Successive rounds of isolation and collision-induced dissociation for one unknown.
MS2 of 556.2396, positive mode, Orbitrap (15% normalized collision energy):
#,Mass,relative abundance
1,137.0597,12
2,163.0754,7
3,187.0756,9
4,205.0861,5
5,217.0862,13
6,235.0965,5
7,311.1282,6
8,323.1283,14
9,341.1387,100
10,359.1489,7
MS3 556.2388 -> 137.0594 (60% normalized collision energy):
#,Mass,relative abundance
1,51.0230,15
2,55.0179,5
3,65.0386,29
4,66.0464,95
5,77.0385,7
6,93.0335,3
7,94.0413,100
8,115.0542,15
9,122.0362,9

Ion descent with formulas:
C26H38NO12+ -(C18H29NO10)-> C8H9O2+
1. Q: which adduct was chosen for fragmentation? [M+NH4]+
2. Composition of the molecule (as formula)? C26H34O12
3. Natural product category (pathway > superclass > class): Shikimates and Phenylpropanoids / Lignans
4. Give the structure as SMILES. COc1cc(CC2(O)COC(c3ccc(OC4OC(CO)C(O)C(O)C4O)c(OC)c3)C2CO)ccc1O
5. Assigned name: Olivil 4'-O-beta-D-glucopyranoside
